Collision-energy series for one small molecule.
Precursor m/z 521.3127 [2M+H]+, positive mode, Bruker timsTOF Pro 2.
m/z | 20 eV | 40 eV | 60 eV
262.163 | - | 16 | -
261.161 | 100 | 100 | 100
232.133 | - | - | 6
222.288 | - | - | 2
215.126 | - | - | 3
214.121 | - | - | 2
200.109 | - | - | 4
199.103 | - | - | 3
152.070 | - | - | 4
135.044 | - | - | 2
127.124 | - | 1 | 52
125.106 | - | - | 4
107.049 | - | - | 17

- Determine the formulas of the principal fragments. 261.161 C15H21N2O2+, 127.124 C7H15N2+, 107.049 C7H7O+
- Formula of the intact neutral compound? C15H20N2O2
- Best-matching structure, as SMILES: O=C(Cc1cccc(O)c1)N1CCC2(CCNC2)C1
